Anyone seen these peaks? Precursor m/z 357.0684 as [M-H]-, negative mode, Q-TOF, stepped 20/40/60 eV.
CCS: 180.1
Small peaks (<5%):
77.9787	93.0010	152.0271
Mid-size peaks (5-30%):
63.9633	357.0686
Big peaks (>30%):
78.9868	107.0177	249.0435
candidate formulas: C12H13F2N6O3P (+0.5 ppm), C15H25Cl2FS2 (-0.6 ppm), C15H19ClN2O4S (+0.8 ppm), C18H15FN2O3S (-8.6 ppm), C12H14F4N2O6 (-8.7 ppm); 137 CHNOPSFCl formulas within 10 ppm
formula: C15H19ClN2O4S
fragments: 249.0435 C12H10ClN2O2-; 107.0177 C3H7O2S-; 78.9868 CH3O2S-; 77.9787 CH2O2S-; 63.9633 O2S-
smiles: CCS(=O)(=O)CC(=O)NC1CCCN(c2ccccc2Cl)C1=O
